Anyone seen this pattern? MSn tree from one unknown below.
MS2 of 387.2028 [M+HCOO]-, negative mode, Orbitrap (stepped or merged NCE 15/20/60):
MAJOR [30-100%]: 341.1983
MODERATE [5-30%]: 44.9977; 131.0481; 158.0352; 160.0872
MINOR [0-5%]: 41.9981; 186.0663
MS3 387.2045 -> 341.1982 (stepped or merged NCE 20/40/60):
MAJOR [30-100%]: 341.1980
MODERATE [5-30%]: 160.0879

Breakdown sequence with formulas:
C20H27N4O4- -(CH2O2)-> C19H25N4O2-
Q: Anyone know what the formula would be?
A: C19H26N4O2
Q: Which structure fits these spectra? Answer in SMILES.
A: CCn1ncc2ccc(NC(=O)N3CCCC3C3CCOCC3)cc21
